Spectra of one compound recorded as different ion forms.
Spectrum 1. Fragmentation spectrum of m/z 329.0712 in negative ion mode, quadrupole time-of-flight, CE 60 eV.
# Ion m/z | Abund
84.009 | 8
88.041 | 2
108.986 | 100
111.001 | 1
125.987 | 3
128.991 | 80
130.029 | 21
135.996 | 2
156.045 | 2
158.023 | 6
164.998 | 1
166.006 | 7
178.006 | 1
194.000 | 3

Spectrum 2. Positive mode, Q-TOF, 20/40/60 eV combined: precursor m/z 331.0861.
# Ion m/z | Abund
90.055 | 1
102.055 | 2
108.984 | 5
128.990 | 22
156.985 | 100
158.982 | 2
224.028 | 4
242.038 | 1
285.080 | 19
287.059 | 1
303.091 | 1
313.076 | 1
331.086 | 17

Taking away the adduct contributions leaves 330.0785 from 329.0712 as [M-H]-; 330.0788 from 331.0861 as [M+H]+.
formula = C14H16ClFN2O4
fragments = from the [M+H]+ precursor, 285.080 C13H15ClFN2O2+, 224.028 C11H8ClFNO+, 156.985 C7H3ClFO+, 128.990 C6H3ClF+, 108.984 C6H2Cl+
smiles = C(=O)(c1ccc(Cl)cc1F)N1CC(O)C(N(C)CC(=O)O)C1
